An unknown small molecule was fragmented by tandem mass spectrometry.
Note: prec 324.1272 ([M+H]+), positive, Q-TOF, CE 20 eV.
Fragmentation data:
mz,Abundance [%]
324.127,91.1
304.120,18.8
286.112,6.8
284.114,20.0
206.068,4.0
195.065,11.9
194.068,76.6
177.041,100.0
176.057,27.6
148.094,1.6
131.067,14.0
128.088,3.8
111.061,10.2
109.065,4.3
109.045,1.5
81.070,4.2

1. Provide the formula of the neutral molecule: C14H15F2N5O2
2. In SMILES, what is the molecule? Cn1cnc2c(C(=O)NCC34CCCC3C4(F)F)n[nH]c2c1=O
